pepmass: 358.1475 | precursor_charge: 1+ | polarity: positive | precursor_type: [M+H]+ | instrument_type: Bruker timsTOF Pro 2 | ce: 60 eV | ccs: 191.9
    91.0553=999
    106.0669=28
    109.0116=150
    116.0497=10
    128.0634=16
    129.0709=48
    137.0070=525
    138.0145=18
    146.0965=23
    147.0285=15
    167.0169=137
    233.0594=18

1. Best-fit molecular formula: C20H23NO3S
2. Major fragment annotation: 167.0169 C8H7O2S+; 137.0070 C7H5OS+; 109.0116 C6H5S+; 91.0553 C7H7+
3. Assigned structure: O=C(c1cc2c(s1)CCOC2)N(Cc1ccccc1)CC1(CO)CC1
